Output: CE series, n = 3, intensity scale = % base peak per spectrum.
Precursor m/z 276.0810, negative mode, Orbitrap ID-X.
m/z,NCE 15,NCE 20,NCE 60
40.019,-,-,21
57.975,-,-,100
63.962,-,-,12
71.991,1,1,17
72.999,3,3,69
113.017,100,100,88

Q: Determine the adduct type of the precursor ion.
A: [M-H]-
Q: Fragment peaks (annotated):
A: 113.017 C4H5N2S-, 40.019 C2H2N-
Q: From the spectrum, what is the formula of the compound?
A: C13H15N3O2S
Q: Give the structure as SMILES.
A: Cc1nnc(CN(C)C(C(=O)O)c2ccccc2)s1
